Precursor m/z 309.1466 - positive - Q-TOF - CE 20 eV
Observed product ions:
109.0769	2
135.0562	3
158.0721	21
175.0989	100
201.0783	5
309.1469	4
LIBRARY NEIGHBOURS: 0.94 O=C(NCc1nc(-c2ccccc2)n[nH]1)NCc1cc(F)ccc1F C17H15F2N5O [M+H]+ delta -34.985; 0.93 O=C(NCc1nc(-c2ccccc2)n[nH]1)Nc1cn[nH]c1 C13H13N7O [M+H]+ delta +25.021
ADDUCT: [M+H]+
FORMULA: C16H16N6O
PRECURSOR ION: C16H17N6O+
FRAGMENTS: 201.0783 C10H9N4O+; 175.0989 C9H11N4+; 158.0721 C9H8N3+
RDBE: 12
SMILES: O=C(NCc1cccnc1)NCc1nc(-c2ccccc2)n[nH]1
NAME: 3-[(3-phenyl-1H-1,2,4-triazol-5-yl)methyl]-1-[(pyridin-3-yl)methyl]urea
